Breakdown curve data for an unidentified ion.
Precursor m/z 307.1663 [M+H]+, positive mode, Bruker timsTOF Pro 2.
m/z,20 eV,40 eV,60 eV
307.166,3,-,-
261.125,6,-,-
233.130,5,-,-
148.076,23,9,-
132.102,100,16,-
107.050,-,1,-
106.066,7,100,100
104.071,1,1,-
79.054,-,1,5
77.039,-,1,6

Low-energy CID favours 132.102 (C6H14NO2+), whereas high-energy CID favours 106.066 (C7H8N+).
1. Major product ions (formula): 148.076 C9H10NO+, 132.102 C6H14NO2+, 106.066 C7H8N+
2. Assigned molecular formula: C16H22N2O4
3. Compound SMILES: CCOC(=O)CN(CC)C(=O)Cc1ccc(NC(C)=O)cc1
